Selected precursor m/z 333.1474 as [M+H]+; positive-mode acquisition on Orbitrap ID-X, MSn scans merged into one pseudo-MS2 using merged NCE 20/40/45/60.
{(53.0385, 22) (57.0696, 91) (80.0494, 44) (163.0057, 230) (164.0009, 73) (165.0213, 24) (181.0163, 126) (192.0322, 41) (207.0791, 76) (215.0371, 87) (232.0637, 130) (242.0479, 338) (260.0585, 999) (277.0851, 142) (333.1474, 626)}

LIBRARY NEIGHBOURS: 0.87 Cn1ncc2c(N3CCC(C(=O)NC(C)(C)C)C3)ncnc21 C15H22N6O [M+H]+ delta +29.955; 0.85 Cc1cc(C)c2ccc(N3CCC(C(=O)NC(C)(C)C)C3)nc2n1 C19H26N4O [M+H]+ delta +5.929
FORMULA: C17H21ClN4O
DIAGNOSTIC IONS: 57.0696 = butyl cation
SMILES: CC(C)(C)NC(=O)C1CCN(c2cnc3cc(Cl)ccc3n2)C1
